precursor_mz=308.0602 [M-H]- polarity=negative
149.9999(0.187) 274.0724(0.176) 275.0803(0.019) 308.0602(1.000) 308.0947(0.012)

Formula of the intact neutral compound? C15H11N5OS. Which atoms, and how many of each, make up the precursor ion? C15H10N5OS-. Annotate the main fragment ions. 149.9999 C5H2N4S-. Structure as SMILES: Oc1cc(CSc2ncnc3nc[nH]c23)c2ccccc2n1. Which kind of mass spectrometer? Orbitrap ID-X. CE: 20% (normalized).
